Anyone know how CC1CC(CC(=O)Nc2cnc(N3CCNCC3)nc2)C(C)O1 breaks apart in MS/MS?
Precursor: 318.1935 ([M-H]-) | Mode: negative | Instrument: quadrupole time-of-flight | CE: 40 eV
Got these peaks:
Strong (30-100%): 178.1098 [C8H12N5-]	318.1942 [C16H24N5O2-] | Medium (5-30%): 95.0502 [C6H7O-]	108.0455 [C6H6NO-]	134.0591	274.1681 [C14H20N5O-] | Weak (0-5%): 121.0527 [C5H5N4-]	163.0991 [C8H11N4-]
